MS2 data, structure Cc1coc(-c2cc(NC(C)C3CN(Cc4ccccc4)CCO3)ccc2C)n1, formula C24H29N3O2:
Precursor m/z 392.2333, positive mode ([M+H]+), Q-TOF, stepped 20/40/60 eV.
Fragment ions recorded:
strong (>30%): 91.055 204.139 392.234
medium (5-30%): 201.102 215.118
weak (<5%): 86.060 131.085 241.134
Collision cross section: 194.3
